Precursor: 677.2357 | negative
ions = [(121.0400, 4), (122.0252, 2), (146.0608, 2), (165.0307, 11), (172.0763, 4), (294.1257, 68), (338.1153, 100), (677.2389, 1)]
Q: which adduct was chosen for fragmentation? [2M-H]-. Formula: C18H17N3O4. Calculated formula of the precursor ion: C36H33N6O8-. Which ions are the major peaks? 338.1153 C18H16N3O4-; 294.1257 C17H16N3O2-; 165.0307 C7H5N2O3-. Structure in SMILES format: CC(NC(=O)c1ccc(C(=O)O)nc1)c1ccc2c(c1)CCC(=O)N2. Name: 5-{[1-(2-oxo-1,2,3,4-tetrahydroquinolin-6-yl)ethyl]carbamoyl}pyridine-2-carboxylic acid. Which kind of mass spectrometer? Bruker timsTOF Pro 2. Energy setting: stepped 20/40/60 eV. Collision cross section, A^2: 256.8.
